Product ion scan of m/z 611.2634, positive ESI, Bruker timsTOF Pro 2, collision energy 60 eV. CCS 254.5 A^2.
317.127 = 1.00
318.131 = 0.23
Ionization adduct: [2M+Na]+. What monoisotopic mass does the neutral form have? 294.1368. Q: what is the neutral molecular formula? C18H18N2O2. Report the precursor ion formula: C36H36N4NaO4+. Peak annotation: 317.127 C18H18N2NaO2+.
